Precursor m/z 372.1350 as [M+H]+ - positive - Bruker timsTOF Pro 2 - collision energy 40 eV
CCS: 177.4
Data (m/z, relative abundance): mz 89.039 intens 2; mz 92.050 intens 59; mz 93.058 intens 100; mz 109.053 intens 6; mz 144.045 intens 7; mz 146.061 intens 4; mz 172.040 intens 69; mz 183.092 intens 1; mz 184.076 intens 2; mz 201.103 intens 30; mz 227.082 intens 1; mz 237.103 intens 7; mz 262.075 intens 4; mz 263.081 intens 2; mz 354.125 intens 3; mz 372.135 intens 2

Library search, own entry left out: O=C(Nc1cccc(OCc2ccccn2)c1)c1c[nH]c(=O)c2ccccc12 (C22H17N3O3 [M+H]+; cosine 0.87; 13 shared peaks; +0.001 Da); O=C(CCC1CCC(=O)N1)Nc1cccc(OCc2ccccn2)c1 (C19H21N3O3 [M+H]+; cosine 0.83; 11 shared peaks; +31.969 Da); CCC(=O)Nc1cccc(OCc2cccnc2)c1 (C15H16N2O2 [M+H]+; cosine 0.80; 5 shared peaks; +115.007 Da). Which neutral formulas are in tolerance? C22H17N3O3 (+2.0 ppm), C14H27ClFN3OS2 (+2.5 ppm), C11H22F5N3O3S (-6.7 ppm), C10H14F5N9O (+9.6 ppm), C13H27Cl2N5OS (-9.7 ppm); 97 CHNOPSFCl formulas within 10 ppm. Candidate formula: C22H17N3O3. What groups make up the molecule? amide; benzene ring; pyridine. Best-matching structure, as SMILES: O=C(Nc1cccc(OCc2cccnc2)c1)c1c[nH]c(=O)c2ccccc12. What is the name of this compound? 1-oxo-N-{3-[(pyridin-3-yl)methoxy]phenyl}-1,2-dihydroisoquinoline-4-carboxamide.
